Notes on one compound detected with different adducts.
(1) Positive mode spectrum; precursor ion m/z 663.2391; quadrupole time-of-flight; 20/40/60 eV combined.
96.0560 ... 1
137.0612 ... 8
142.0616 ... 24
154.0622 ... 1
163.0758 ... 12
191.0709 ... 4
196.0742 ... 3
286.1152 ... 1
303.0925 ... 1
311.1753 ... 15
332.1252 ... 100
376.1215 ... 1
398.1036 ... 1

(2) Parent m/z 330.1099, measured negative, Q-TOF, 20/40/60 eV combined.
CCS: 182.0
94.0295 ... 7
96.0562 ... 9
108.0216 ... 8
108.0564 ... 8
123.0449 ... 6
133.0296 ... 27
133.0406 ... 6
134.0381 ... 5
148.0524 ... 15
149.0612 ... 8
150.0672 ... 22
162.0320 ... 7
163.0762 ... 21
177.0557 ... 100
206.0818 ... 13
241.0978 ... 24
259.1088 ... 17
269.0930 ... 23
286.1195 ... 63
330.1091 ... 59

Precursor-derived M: 331.1159 from 663.2391 as [2M+H]+; 331.1172 from 330.1099 as [M-H]-.
Empirical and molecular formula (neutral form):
C16H17N3O5
Major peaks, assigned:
from the [M-H]- precursor, 286.1195 C15H16N3O3-, 269.0930 C15H13N2O3-, 241.0978 C14H13N2O2-, 177.0557 C10H9O3-, 133.0296 C8H5O2-
Report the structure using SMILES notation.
c1c(NC(=O)C2COc3cc(OC)ccc3C2)cnn1CC(=O)O
Identify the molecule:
2-[4-(7-methoxy-3,4-dihydro-2H-1-benzopyran-3-amido)-1H-pyrazol-1-yl]acetic acid
